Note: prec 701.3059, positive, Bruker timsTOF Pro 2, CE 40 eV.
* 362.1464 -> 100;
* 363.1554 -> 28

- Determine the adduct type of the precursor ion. [2M+Na]+
- Determine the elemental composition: C19H21N3O3
- 2D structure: CC(NC(=O)c1ccc2[nH]c(=O)n(C)c2c1)C(O)Cc1ccccc1
